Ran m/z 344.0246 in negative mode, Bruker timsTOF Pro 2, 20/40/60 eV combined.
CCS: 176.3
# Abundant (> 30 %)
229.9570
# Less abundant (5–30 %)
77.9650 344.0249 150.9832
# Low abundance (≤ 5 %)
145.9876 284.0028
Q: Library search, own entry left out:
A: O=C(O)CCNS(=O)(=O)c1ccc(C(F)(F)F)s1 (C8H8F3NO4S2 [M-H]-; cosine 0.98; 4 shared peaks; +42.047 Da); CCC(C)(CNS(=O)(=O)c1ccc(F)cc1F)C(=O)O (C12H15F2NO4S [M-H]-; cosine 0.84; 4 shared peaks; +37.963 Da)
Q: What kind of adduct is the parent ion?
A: [M-H]-
Q: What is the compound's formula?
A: C11H14F3NO4S2
Q: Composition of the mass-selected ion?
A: C11H13F3NO4S2-
Q: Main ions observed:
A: 229.9570 C5H3F3NO2S2-, 150.9832 C5H2F3S-, 77.9650 NO2S-
Q: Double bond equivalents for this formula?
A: 4
Q: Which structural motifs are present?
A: carboxylic acid; sulfonamide; thiophene; trifluoromethyl
Q: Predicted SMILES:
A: CC(C)C(CC(=O)O)NS(=O)(=O)c1ccc(C(F)(F)F)s1
